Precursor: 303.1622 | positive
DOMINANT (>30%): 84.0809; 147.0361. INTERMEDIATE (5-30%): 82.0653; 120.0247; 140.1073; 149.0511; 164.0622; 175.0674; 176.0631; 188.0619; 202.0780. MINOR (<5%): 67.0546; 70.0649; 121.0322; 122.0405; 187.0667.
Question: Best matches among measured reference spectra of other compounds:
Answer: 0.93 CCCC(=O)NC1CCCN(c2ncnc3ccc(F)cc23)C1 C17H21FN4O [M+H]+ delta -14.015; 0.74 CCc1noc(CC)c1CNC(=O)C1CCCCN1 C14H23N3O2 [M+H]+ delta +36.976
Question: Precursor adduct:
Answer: [M+H]+
Question: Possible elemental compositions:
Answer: C13H20F2N4O2 (-1.7 ppm), C16H19FN4O (+2.1 ppm), C12H24F2O6 (+2.7 ppm); 24 CHNOPSFCl formulas within 10 ppm
Question: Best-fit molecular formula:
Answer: C16H19FN4O
Question: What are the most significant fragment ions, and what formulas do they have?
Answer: 202.0780 C11H9FN3+, 188.0619 C10H7FN3+, 176.0631 C9H7FN3+, 147.0361 C8H4FN2+, 84.0809 C5H10N+
Question: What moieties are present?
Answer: amide, benzene ring, piperidine, pyrimidine, aryl fluoride
Question: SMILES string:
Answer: CCC(=O)NC1CCCN(c2ncnc3ccc(F)cc23)C1
Question: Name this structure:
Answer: N-[1-(6-fluoroquinazolin-4-yl)piperidin-3-yl]propanamide
Question: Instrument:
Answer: Bruker timsTOF Pro 2
Question: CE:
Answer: 60 eV
Question: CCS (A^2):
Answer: 167.3
